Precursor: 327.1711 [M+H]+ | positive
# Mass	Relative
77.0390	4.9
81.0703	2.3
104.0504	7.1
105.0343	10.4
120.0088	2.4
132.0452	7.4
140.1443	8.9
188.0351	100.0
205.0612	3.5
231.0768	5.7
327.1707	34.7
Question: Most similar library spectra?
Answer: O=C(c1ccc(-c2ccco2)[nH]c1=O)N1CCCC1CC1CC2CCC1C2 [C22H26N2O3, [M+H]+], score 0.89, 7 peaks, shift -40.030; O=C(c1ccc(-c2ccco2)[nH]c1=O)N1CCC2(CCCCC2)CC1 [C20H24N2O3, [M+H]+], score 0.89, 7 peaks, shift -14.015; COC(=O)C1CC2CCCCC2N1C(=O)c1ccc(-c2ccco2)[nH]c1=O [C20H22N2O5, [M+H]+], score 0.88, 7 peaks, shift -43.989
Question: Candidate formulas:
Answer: C11H24ClFN6O2 (+1.5 ppm), C19H22N2O3 (+2.4 ppm), C14H28F2N2S2 (-7.3 ppm); 40 CHNOPSFCl formulas within 10 ppm
Question: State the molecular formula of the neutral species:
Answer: C19H22N2O3
Question: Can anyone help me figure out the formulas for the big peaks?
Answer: 231.0768 C12H11N2O3+, 205.0612 C10H9N2O3+, 188.0351 C10H6NO3+, 140.1443 C9H18N+, 132.0452 C8H6NO+, 105.0343 C7H5O+, 104.0504 C7H6N+, 77.0390 C6H5+
Question: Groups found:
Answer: amide, pyridine, pyrrolidine, furan
Question: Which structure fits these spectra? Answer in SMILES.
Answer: CC1CC2CCCCC2N1C(=O)c1ccc(-c2ccco2)[nH]c1=O
Question: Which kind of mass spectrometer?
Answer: Bruker timsTOF Pro 2
Question: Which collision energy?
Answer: 20/40/60 eV combined
Question: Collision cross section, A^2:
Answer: 177.9
